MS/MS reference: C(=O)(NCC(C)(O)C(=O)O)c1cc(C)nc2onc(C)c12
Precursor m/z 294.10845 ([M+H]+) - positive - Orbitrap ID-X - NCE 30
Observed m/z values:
(155.03702 4)
(171.03209 4)
(175.05046 17) = C9H7N2O2+
(177.08983 3)
(189.06598 2) = C10H9N2O2+
(191.06888 4) = C9H9N3O2+
(192.07690 48) = C9H10N3O2+
(193.06100 3)
(205.08484 7)
(206.09262 20) = C10H12N3O2+
(217.06091 5) = C11H9N2O3+
(230.09276 6) = C12H12N3O2+
(232.10831 4) = C12H14N3O2+
(245.05608 2) = C12H9N2O4+
(248.10318 100) = C12H14N3O3+
(258.08771 7) = C13H12N3O3+
(294.10922 2) = C13H16N3O5+
